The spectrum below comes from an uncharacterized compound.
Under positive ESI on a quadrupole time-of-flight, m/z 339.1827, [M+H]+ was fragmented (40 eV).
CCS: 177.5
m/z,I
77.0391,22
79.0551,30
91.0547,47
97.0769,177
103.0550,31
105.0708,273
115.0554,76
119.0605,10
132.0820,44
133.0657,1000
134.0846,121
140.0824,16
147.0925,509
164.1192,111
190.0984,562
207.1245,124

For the [M+H]+ case the neutral comes to 339.1827 - 1.0073 = 338.1754 Da.
Q: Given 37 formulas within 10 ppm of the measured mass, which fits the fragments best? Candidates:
C16H23FN4O3 0.0 ppm, 100%
C19H22N4O2 +3.4 ppm, 100%
C14H23ClN8 +5.9 ppm, 100%
C16H26N4O2S -6.6 ppm, 100%
C12H19FN10O +8.0 ppm, 100%
Coverage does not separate C19H22N4O2 from C14H23ClN8; the formula is C19H22N4O2 (+3.4 ppm, RDBE 11).
Annotated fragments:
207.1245 C10H15N4O+, loss of C9H8O
190.0984 C10H12N3O+, loss of C9H11NO
164.1192 C9H14N3+, loss of C10H9NO2
147.0925 C9H11N2+, loss of C10H12N2O2
134.0846 C8H10N2+, loss of C11H13N2O2
133.0657 C9H9O+, loss of C10H14N4O
115.0554 C9H7+, loss of C10H16N4O2
105.0708 C8H9+, loss of C11H14N4O2
97.0769 C5H9N2+, loss of C14H14N2O2
Fragment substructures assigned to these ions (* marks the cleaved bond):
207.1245 *NC(=O)NCCc1cnc(C2CC2)nc1
190.0984 *C(=O)NCCc1cnc(C2CC2)nc1
164.1192 *NCCc1cnc(C2CC2)nc1
147.0925 *CCc1cnc(C2CC2)nc1
The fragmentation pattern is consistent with O=C(NCCc1cnc(C2CC2)nc1)NC1c2ccccc2CC1O, formula C19H22N4O2.
